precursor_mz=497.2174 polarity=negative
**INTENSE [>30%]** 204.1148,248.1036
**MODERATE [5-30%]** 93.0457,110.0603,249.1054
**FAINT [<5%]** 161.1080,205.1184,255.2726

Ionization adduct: [2M-H]-. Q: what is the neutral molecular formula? C12H15N3O3. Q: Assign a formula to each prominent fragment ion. 248.1036 C12H14N3O3-, 204.1148 C11H14N3O-, 161.1080 C10H13N2-, 110.0603 C6H8NO-, 93.0457 C5H5N2-. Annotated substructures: carboxylic acid; lactam; pyridine. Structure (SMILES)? c1cc(NC2CCC(=O)NC2C)nc(C(=O)O)c1. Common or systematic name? 6-[(2-methyl-6-oxopiperidin-3-yl)amino]pyridine-2-carboxylic acid. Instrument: Bruker timsTOF Pro 2. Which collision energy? 20/40/60 eV combined. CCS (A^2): 279.0.
